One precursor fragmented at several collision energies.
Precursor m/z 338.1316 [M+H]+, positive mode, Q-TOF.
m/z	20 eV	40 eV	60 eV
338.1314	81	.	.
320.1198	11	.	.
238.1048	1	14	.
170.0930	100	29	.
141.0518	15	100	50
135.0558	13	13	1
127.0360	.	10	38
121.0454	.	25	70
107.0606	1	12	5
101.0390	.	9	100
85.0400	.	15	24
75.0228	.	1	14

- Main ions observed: 320.1198 C16H16F2N3O2+, 238.1048 C13H14F2NO+, 141.0518 C8H7F2+, 135.0558 C7H7N2O+, 127.0360 C7H5F2+, 121.0454 C8H6F+, 107.0606 C6H7N2+, 101.0390 C8H5+
- Formula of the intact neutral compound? C16H17F2N3O3
- In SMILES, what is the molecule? O=C(CCc1cc(F)ccc1F)NC1COCC1Oc1cn[nH]c1
- Name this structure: 3-(2,5-difluorophenyl)-N-[(3S,4S)-4-(1H-pyrazol-4-yloxy)oxolan-3-yl]propanamide
